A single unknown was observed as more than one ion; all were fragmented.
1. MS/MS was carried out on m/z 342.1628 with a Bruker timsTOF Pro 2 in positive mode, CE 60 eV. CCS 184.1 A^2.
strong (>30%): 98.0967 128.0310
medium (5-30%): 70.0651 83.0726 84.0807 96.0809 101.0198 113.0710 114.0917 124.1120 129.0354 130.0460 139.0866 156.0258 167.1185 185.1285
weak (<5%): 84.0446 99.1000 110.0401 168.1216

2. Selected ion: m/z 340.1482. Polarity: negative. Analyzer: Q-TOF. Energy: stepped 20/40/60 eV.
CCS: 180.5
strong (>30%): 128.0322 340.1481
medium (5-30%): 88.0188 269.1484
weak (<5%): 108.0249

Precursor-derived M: 341.1555 from 342.1628 as [M+H]+, 341.1555 from 340.1482 as [M-H]-.
From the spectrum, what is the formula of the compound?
C16H21F2N3O3
Peak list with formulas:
from the [M+H]+ precursor, 167.1185 C9H15N2O+; 156.0258 C7H4F2NO+; 128.0310 C6H4F2N+; 114.0917 C6H12NO+; 98.0967 C6H12N+
Best-matching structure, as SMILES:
O=C(NCCCN1CCC(O)CC1)C(=O)Nc1ccc(F)c(F)c1
